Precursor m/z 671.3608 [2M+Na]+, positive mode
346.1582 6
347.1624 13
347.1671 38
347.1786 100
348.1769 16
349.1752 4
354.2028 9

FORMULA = C17H25FN2O3
INSTRUMENT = Bruker timsTOF Pro 2
COLLISION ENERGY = 60 eV
CCS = 266.8
